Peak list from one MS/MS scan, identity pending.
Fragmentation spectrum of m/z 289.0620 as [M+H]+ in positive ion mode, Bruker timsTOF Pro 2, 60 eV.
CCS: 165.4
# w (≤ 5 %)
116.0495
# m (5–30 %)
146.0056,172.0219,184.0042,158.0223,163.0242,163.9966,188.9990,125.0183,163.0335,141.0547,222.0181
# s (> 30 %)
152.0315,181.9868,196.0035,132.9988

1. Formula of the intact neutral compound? C12H11F3N2OS
2. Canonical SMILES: c1(C#N)ccc(SC(CC)C(N)=O)cc1C(F)(F)F
